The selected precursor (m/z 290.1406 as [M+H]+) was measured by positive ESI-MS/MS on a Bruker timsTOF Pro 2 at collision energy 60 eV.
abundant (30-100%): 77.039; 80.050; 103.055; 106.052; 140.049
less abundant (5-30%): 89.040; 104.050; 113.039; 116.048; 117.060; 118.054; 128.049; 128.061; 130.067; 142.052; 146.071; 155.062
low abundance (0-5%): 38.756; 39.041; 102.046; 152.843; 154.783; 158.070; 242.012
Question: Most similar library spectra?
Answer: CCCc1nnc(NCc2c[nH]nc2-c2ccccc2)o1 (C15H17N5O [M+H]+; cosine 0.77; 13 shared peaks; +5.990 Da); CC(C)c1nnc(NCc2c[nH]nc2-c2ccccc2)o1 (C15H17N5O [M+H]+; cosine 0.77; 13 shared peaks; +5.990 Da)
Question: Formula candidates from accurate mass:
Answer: C10H21F2NO6 (-1.3 ppm), C17H15N5 (+2.0 ppm), C13H20FNO5 (+2.7 ppm), C11H22F3NO2S (+3.4 ppm), C14H21F2NOS (+7.4 ppm); 21 CHNOPSFCl formulas within 10 ppm
Question: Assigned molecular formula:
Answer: C17H15N5
Question: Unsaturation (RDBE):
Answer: 13
Question: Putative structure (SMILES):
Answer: c1ccccc1-c1n[nH]cc1CNc1ccc2[nH]ncc2c1
